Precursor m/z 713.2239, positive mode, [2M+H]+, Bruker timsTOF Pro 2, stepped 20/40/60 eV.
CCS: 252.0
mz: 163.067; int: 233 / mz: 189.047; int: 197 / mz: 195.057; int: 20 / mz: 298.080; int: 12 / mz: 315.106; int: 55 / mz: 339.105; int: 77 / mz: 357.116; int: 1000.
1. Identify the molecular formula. C18H14F2N4O2
2. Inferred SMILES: O=C(C)Nc1cc(NC(=O)c2cnn(-c3ccccc3F)c2)ccc1F
